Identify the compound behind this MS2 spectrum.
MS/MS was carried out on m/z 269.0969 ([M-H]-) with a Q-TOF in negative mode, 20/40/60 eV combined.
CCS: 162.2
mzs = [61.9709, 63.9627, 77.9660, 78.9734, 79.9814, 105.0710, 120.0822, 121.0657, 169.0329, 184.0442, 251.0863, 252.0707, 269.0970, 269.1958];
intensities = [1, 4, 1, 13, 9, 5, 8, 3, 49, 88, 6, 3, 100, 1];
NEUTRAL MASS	270.1038
PRECURSOR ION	C12H17N2O3S-
FRAGMENTS	252.0707 C12H14NO3S-, 251.0863 C12H15N2O2S-, 184.0442 C8H10NO2S-, 169.0329 C8H9O2S-, 105.0710 C8H9-, 79.9814 H2NO2S-, 78.9734 HNO2S-, 63.9627 O2S-
NEUTRAL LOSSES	H3N (ammonia) to 252.0707; H2O (water) to 251.0863
FORMULA	C12H18N2O3S
RDBE	5
GROUPS	amide; sulfonamide; benzene ring
SMILES	Cc1ccc(C)c(S(=O)(=O)NCCCC(N)=O)c1
